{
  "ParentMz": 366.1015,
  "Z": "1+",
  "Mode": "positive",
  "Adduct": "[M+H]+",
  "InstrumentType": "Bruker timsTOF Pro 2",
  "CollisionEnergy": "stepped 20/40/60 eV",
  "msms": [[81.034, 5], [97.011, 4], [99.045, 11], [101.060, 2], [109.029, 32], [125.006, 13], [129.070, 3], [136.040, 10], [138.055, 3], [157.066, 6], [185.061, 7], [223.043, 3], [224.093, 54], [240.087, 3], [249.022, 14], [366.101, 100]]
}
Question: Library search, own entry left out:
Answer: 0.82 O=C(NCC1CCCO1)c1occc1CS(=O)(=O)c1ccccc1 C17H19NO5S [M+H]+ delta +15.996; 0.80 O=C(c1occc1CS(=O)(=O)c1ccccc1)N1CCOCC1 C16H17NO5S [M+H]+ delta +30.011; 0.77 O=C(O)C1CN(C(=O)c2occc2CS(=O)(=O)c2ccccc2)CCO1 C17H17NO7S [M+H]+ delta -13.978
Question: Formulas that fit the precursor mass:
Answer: C17H19NO6S (+2.5 ppm), C10H22ClFN3O6P (+6.4 ppm), C12H23ClF2NO5P (-7.7 ppm), C11H24ClNO8S (+8.5 ppm); 115 CHNOPSFCl formulas within 10 ppm
Question: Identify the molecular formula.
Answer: C17H19NO6S
Question: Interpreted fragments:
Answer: 249.022 C12H9O4S+; 224.093 C11H14NO4+; 125.006 C6H5OS+; 109.029 C6H5O2+; 99.045 C5H7O2+
Question: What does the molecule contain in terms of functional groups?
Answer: amide; sulfone; benzene ring; furan
Question: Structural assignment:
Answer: O=C(NCC1COCCO1)c1occc1CS(=O)(=O)c1ccccc1
